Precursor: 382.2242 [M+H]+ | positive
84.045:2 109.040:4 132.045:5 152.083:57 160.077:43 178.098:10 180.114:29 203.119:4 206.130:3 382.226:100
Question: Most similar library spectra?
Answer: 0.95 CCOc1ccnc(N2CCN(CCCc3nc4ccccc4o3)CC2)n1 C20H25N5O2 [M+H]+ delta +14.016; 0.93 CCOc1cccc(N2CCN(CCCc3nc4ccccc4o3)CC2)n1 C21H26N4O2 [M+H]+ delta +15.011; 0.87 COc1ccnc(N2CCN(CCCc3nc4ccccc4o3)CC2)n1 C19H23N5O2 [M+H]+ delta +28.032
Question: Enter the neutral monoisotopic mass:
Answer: 381.2165
Question: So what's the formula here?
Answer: C21H27N5O2
Question: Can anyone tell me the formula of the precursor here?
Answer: C21H28N5O2+
Question: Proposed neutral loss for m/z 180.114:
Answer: C12H14N2O
Question: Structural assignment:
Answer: CCOc1cc(C)nc(N2CCN(CCCc3nc4ccccc4o3)CC2)n1
Question: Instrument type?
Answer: Bruker timsTOF Pro 2
Question: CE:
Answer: stepped 20/40/60 eV
Question: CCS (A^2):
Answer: 199.6
